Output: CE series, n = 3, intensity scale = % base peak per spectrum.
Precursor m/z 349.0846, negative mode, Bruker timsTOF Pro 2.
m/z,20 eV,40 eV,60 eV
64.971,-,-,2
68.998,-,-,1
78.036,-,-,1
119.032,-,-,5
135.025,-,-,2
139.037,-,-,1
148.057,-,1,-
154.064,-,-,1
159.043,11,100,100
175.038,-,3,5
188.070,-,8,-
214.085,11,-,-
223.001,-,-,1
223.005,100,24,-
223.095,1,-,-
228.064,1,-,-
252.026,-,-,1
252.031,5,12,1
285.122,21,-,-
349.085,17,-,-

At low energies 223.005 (C8H6F3O2S-) dominates the spectrum; 159.043 (C8H6F3-) does so at high energies.
{"adduct": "[M-H]-", "fragments": "252.031 C9H9F3NO2S-; 223.005 C8H6F3O2S-; 159.043 C8H6F3-", "formula": "C14H17F3N2O3S", "smiles": "Cc1ccc(S(=O)(=O)N(C)CC(=O)NC2CC2)cc1C(F)(F)F"}
